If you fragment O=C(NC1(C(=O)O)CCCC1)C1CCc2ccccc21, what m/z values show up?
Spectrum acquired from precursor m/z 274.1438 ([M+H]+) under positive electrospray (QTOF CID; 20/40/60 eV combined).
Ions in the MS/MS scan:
strong (>30%): 117.071 [C9H9+]
medium (5-30%): 84.082 [C5H10N+] 91.055 [C7H7+] 115.055 [C9H7+] 130.087 [C6H12NO2+]
weak (<5%): 228.139 [C15H18NO+] 274.144 [C16H20NO3+]
